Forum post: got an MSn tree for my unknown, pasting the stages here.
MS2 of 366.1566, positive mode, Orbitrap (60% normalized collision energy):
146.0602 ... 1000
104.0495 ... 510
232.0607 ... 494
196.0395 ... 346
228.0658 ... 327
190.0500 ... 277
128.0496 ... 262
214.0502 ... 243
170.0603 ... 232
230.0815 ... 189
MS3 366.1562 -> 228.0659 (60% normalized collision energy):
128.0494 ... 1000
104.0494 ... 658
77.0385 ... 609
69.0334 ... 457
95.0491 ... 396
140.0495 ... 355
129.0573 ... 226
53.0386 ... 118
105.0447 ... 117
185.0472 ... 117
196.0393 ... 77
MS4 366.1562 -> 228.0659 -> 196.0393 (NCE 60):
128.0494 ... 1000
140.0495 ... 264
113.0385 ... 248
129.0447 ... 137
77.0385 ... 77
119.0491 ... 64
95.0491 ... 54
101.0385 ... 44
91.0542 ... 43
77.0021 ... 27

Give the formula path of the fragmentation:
C19H20N5O3+ -(C6H10N4)-> C13H10NO3+ -(CH4O)-> C12H6NO2+
Question: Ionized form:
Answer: [M+H]+
Question: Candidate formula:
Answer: C19H19N5O3
Question: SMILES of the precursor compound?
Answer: COc1cc(=O)n(-c2ccccc2)cc1C(=O)N1CCC(n2nccn2)C1
